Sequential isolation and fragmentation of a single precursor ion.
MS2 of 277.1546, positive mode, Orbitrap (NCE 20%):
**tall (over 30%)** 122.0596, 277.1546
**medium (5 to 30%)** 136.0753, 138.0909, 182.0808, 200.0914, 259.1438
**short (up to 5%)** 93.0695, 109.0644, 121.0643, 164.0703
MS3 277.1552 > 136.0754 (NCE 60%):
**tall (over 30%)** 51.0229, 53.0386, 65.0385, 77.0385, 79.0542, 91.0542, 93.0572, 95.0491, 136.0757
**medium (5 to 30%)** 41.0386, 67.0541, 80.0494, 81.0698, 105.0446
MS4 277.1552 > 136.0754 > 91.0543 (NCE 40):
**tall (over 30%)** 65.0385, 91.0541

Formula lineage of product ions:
C15H21N2O3+ -(C7H11NO2)-> C8H10NO+ -(CH3NO)-> C7H7+
Question: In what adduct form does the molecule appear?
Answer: [M+H]+
Question: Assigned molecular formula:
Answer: C15H20N2O3
Question: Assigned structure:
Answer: Cc1cc(C(=O)N2CCC3(CC2)CC3C(=O)O)c(C)[nH]1
